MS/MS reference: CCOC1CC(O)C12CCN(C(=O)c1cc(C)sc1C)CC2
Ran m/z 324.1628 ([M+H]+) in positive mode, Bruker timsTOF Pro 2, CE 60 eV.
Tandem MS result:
strong (>30%): 111.0265 139.0219
medium (5-30%): 67.0543 70.9952 77.0387 78.0461
weak (<5%): 113.0221
CCS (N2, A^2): 179.0
